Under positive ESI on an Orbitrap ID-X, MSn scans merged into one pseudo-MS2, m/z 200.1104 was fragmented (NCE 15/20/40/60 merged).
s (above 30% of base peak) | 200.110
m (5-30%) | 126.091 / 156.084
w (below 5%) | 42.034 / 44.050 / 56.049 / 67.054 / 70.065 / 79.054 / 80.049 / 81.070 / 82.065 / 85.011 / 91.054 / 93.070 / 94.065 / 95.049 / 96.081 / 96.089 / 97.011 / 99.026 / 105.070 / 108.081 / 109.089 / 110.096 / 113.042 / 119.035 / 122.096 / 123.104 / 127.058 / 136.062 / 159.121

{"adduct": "[M+H]+", "formula": "C10H17NOS", "smiles": "CC1OC2(CS1)CN1CCC2CC1", "name": "Cevimeline"}
